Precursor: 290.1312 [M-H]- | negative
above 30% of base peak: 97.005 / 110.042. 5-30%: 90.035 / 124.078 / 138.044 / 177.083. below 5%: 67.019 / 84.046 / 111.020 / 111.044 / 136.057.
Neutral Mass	291.1383
Formula	C15H18FN3O2
Precursor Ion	C15H17FN3O2-
Smiles	C=CCNC(=O)NC1CCCN(c2cccc(F)c2)C1=O
Instrument	Bruker timsTOF Pro 2
Collision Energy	40 eV
Ccs	168.4
